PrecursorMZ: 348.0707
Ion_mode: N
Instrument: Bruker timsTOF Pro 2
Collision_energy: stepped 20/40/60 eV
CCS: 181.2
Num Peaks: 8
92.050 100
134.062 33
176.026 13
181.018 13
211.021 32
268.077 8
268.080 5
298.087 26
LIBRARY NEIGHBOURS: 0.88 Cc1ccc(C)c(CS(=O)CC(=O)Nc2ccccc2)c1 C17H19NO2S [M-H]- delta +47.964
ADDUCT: [M-H]-
CANDIDATE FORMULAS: C9H20FN3O6S2 (+0.6 ppm), C20H13ClFN3 (-0.6 ppm), C17H16FNO4S (-1.2 ppm), C15H22Cl2NO2P (+4.2 ppm), C17H11N5O4 (-9.0 ppm); 100 CHNOPSFCl formulas within 10 ppm
FORMULA: C17H16FNO4S
FRAGMENTS: 268.080 C16H14NOS-; 92.050 C6H6N-
SMILES: C1OCOc2c1cc(F)cc2CS(=O)CC(=O)Nc1ccccc1
